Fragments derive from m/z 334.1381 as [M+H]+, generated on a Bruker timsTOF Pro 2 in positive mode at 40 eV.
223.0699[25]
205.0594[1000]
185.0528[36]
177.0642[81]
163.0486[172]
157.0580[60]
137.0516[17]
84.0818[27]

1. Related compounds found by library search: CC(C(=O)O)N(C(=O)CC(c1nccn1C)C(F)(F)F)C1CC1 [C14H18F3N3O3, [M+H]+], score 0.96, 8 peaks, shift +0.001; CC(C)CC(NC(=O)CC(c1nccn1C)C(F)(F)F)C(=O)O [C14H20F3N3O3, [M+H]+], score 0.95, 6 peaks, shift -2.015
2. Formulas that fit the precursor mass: C14H18F3N3O3 (+2.4 ppm), C10H17F2N9S (+3.8 ppm), C18H21FNO2P (+4.3 ppm), C12H23N5O2S2 (+4.5 ppm), C13H26ClF2NO2S (-9.8 ppm); 54 CHNOPSFCl formulas within 10 ppm
3. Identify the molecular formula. C14H18F3N3O3
4. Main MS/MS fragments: 205.0594 C8H8F3N2O+; 177.0642 C7H8F3N2+; 163.0486 C6H6F3N2+
5. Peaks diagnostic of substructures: 84.0818 = tetrahydropyridinium (piperidine type)
6. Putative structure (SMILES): C1CCCN(C(=O)CC(c2nccn2C)C(F)(F)F)C1C(=O)O
7. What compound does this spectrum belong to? 1-[4,4,4-trifluoro-3-(1-methyl-1H-imidazol-2-yl)butanoyl]piperidine-2-carboxylic acid
